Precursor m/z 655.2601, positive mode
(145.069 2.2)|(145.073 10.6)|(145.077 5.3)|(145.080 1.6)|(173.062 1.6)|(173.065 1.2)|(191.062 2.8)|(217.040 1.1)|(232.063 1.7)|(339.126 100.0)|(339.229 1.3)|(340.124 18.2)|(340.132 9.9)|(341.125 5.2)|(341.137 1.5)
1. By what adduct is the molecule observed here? [2M+Na]+
2. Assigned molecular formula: C16H20N4OS
3. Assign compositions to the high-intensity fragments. 339.126 C16H20N4NaOS+
4. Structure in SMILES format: Cc1nc2c(s1)C(NC(=O)NCCc1ccccn1)CCC2
5. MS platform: Bruker timsTOF Pro 2
6. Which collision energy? 20/40/60 eV combined
7. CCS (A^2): 250.4
